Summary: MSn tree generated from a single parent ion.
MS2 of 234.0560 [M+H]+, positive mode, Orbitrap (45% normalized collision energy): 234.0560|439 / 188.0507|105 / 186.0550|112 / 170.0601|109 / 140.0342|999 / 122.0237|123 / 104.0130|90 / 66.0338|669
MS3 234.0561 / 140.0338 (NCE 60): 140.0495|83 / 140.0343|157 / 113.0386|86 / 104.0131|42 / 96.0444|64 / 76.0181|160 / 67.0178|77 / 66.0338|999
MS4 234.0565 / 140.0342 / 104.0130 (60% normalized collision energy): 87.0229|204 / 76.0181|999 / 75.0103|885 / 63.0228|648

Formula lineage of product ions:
C12H9FNO3+, minus C6H3F gives C6H6NO3+, minus H4O2 gives C6H2NO+
What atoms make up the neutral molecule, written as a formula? C12H8FNO3
2D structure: O=C(O)c1ccnc(Oc2ccccc2F)c1
What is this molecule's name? 4-pyridinecarboxylic acid,2-(2-fluorophenoxy)-
